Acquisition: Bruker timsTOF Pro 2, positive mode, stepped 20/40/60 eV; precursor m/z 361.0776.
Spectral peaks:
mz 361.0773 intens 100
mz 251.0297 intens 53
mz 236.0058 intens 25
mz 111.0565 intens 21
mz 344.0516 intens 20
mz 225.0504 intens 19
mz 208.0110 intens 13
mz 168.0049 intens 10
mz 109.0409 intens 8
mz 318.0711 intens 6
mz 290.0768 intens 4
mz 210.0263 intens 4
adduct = [M+H]+
formula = C16H13FN4O3S
name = N-[4-(3-fluoro-4-methoxyphenyl)-1,3-thiazol-2-yl]-2-hydroxy-6-methylpyrimidine-4-carboxamide
smiles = COc1ccc(-c2csc(NC(=O)c3cc(C)nc(O)n3)n2)cc1F
